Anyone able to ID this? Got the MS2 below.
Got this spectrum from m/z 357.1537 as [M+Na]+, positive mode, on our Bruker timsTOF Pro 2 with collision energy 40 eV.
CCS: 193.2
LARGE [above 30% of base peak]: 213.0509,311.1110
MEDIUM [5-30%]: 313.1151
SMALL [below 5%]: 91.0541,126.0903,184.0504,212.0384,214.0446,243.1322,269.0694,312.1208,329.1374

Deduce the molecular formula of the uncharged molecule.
C16H22N4O4
Report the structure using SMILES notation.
CCOC(=O)c1c(C)nn2c(=O)cc(CN3CCOCC3C)[nH]c12
Name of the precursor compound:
ethyl 2-methyl-5-[(3-methylmorpholin-4-yl)methyl]-7-oxo-4H,7H-pyrazolo[1,5-a]pyrimidine-3-carboxylate
